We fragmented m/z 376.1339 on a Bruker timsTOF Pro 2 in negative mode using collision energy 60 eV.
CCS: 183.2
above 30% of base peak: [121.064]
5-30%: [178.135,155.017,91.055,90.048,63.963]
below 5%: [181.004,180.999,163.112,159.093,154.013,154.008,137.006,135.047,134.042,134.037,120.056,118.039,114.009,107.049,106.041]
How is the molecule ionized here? [M-H]-. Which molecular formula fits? C18H23N3O4S. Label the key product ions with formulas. 178.135 C10H16N3-; 155.017 C7H7O2S-; 121.064 C8H9O-; 91.055 C7H7-; 90.048 C7H6-; 63.963 O2S-. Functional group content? carboxylic acid, sulfonamide, benzene ring, pyrazole. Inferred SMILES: Cc1ccc(C(=O)O)cc1S(=O)(=O)Nc1cnn(CC(C)C)c1C1CC1. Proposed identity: 3-{[5-cyclopropyl-1-(2-methylpropyl)-1H-pyrazol-4-yl]sulfamoyl}-4-methylbenzoic acid.
